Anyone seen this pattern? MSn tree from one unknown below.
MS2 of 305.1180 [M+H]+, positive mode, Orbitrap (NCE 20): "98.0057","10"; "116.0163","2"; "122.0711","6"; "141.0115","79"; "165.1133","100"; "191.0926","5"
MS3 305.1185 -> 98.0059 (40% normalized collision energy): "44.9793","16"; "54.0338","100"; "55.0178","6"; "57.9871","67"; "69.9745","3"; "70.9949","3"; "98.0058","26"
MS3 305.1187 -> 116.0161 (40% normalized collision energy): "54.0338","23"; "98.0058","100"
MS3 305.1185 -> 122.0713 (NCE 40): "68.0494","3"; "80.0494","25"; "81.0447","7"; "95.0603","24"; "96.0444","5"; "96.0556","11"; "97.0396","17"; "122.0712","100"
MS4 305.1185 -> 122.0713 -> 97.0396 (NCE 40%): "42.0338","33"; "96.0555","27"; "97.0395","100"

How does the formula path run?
C13H17N6OS+ -(C9H13N5O)-> C4H4NS+
C13H17N6OS+ -(C7H9N3OS)-> C6H8N3+
- Which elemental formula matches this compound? C13H16N6OS
- Molecular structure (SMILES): O=C(NCc1nccs1)N1CCN(c2ncccn2)CC1
